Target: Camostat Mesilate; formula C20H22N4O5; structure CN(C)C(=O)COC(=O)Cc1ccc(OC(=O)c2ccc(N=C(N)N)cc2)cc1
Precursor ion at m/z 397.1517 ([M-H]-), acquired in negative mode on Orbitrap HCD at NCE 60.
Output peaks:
[
• 106.0416 (I=100)
• 123.0443 (I=30)
• 86.0604 (I=30)
• 102.0554 (I=16) C4H8NO2-
• 107.0495 (I=15) C7H7O-
• 133.0286 (I=14)
• 74.0604 (I=9) C3H8NO-
]
